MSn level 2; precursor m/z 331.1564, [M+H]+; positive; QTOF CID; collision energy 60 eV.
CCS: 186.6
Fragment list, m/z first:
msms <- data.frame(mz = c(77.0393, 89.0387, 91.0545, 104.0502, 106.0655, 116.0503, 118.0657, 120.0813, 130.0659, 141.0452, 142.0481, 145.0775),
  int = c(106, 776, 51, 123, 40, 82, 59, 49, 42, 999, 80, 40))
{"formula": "C20H18N4O", "groups": "aniline nitrogen, nitrile, benzene ring, piperazine", "smiles": "N#Cc1nc(-c2ccccc2)oc1N1CCN(c2ccccc2)CC1"}
